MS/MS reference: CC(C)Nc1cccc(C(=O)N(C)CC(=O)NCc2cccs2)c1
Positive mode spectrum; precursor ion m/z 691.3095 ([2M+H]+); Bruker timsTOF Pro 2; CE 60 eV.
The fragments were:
134.098:3[C9H12N+] 148.112:13 162.092:100[C10H12NO+] 205.134:16[C12H17N2O+] 233.128:23[C13H17N2O2+]
Ion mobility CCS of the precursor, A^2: 257.8
